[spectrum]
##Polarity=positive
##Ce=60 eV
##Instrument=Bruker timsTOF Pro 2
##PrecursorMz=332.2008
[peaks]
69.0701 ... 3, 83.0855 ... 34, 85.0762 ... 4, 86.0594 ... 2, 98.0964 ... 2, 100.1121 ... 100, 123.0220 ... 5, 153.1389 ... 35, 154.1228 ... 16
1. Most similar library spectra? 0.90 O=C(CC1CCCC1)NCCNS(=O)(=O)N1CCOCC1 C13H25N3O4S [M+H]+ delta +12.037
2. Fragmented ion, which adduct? [M+H]+
3. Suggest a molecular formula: C15H29N3O3S
4. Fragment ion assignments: 154.1228 C9H16NO+, 153.1389 C9H17N2+, 123.0220 C2H7N2O2S+, 100.1121 C6H14N+, 83.0855 C6H11+
5. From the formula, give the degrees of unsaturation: 3
6. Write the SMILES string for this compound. CC1CCCN(S(=O)(=O)NCCNC(=O)CC2CCCC2)C1
